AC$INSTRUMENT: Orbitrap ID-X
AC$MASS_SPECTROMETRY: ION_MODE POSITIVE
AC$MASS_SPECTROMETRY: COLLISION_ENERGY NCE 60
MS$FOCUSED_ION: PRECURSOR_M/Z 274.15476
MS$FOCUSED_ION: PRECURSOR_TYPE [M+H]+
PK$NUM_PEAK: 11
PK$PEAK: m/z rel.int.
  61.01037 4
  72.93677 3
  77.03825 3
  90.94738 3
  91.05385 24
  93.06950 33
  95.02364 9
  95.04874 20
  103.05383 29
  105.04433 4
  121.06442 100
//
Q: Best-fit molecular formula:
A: C15H19N3O2
Q: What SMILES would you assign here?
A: CC(C)Oc1ccc(C(C)NC(=O)c2cn[nH]c2)cc1
